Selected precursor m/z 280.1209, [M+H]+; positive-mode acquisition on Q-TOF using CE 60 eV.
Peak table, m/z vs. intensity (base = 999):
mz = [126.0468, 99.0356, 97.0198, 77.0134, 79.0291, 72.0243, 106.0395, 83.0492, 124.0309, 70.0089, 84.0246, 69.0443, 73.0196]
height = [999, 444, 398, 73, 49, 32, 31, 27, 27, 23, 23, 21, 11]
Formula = C12H14FN5O2
Name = 5-fluoro-N-{[(2S,3S)-2-(3-methyl-1,2,4-oxadiazol-5-yl)oxolan-3-yl]methyl}pyrimidin-2-amine
Smiles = Cc1noc(C2OCCC2CNc2ncc(F)cn2)n1
